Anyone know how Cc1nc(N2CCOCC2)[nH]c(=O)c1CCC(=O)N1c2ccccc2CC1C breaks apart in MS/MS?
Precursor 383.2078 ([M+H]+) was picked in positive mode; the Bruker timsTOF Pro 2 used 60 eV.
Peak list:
Mass	norm. int.
222.1239	5
208.1090	100
178.0987	6
164.0827	8
137.0718	3
123.0557	3
110.0604	4
96.0448	18
